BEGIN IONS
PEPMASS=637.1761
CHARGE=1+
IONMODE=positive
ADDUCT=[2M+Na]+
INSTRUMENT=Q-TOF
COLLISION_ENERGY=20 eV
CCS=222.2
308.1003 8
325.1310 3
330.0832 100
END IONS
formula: C15H12F3N3O
